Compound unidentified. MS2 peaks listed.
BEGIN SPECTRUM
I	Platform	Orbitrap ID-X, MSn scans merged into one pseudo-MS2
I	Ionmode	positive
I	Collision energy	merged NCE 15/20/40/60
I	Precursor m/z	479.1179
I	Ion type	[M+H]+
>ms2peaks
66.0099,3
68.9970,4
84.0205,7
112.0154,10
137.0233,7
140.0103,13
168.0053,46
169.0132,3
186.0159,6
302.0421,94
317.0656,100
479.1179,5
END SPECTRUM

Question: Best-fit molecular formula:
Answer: C22H22O12
Question: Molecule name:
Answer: Nepitrin
Question: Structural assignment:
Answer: COc1c(OC2OC(CO)C(O)C(O)C2O)cc2oc(-c3ccc(O)c(O)c3)cc(=O)c2c1O
Question: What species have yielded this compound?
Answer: Salvia rosmarinus, Pentanema britannicum, among others
